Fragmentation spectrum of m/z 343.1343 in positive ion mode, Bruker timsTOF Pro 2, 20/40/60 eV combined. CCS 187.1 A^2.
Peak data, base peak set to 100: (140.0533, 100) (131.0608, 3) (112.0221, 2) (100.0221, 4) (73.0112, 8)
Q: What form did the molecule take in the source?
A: [M+H]+
Q: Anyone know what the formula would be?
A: C16H18N6OS
Q: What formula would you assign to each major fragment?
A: 140.0533 C7H10NS+, 100.0221 C4H6NS+
Q: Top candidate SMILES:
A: Cc1cnc(C(C)(C)NC(=O)Cc2ccc(-n3cnnn3)cc2)s1
